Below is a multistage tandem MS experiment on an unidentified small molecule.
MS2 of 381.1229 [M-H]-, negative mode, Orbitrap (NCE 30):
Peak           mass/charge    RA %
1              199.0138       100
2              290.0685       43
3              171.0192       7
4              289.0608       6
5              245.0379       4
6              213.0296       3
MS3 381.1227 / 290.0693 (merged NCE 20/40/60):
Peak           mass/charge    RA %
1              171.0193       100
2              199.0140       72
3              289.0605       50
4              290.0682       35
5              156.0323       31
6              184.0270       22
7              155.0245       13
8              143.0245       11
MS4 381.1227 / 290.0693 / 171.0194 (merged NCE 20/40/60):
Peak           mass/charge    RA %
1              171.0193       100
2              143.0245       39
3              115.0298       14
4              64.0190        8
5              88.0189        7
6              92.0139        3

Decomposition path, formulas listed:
C24H17N2O3-, minus C7H7 gives C17H10N2O3-, minus C8H7O gives C9H3N2O2-
Question: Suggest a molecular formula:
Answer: C24H18N2O3
Question: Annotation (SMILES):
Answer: N#Cc1c[nH]c2cc(OCc3ccccc3)c(OCc3ccccc3)cc2c1=O
Question: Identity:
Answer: 6,7-bis(benzyloxy)-4-oxo-1,4-dihydroquinoline-3-carbonitrile
